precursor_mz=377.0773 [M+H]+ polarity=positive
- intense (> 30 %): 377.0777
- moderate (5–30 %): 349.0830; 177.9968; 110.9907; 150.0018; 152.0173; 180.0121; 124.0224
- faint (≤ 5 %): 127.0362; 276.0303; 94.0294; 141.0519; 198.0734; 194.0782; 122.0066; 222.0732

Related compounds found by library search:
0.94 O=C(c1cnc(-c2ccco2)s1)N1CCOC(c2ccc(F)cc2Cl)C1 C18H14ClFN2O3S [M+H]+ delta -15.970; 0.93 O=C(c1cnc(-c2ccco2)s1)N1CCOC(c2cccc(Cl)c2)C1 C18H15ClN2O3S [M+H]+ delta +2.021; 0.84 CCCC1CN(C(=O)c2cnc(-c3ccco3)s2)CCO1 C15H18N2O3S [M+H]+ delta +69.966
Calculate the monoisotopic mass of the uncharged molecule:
376.0693
Formula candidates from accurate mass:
C18H14F2N2O3S (+1.9 ppm), C12H23Cl2N2O5P (-5.7 ppm), C16H13F5N2OS (+8.4 ppm), C14H10F2N8OS (+9.0 ppm); 176 CHNOPSFCl formulas within 10 ppm
Provide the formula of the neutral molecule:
C18H14F2N2O3S
Fragment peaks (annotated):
349.0830 C17H15F2N2O2S+, 276.0303 C14H8F2NOS+, 127.0362 C7H5F2+
Identify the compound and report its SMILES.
O=C(c1cnc(-c2ccco2)s1)N1CCOC(c2ccc(F)cc2F)C1
Which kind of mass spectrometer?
Bruker timsTOF Pro 2
Collision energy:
40 eV
Collision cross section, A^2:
184.5
